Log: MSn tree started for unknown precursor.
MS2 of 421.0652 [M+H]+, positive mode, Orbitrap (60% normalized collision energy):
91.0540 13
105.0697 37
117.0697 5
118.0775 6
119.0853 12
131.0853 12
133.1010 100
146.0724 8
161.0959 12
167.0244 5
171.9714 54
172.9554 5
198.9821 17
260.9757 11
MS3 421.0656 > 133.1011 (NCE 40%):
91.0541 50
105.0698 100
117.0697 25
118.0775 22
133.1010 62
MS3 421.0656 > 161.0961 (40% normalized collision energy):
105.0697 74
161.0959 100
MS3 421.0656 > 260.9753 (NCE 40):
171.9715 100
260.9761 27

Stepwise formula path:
C19H19Cl2N4OS+ -(C9H6Cl2N4OS)-> C10H13+
C19H19Cl2N4OS+ -(C8H6Cl2N4S)-> C11H13O+
C19H19Cl2N4OS+ -(C11H12O)-> C8H7Cl2N4S+
1. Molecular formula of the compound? C19H18Cl2N4OS
2. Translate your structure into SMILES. Cc1cc(C)c(C(=O)CSc2nnc(-c3ccc(Cl)cc3Cl)n2N)c(C)c1
